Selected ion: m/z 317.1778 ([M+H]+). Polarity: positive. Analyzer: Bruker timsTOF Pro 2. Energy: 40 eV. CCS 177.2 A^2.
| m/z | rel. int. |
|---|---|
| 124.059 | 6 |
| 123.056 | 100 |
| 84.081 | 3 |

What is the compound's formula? C17H21FN4O
Annotation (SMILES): Cc1[nH]nc(C(=O)N2CCC(Nc3ccc(F)cc3)CC2)c1C
